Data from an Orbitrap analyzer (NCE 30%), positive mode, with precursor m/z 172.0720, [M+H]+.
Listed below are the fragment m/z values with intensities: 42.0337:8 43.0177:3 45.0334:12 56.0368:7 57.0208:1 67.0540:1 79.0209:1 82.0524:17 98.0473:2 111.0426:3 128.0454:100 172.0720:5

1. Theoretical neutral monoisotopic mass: 171.0644
2. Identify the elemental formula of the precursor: C6H10N3O3+
3. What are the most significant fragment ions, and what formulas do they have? 128.0454 C4H6N3O2+; 111.0426 C4H5N3O+; 82.0524 C4H6N2+; 45.0334 C2H5O+; 43.0177 C2H3O+
4. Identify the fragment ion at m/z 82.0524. C4H6N2+
5. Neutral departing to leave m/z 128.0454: C2H4O
6. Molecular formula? C6H9N3O3
7. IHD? 4
8. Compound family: Organoheterocyclic compounds > Azoles > Imidazoles
9. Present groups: alcohol; nitro; imidazole
10. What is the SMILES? c1(C)ncc([N+](=O)[O-])n1CCO
11. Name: metronidazole
